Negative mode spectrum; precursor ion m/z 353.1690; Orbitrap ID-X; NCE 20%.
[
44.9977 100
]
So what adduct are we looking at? [M+HCOO]-
Write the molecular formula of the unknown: C14H23F3N2O2
Precursor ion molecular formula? C15H24F3N2O4-
Propose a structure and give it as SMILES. O=C(NCC1CCCC(C(F)(F)F)C1)NCC1CCCO1
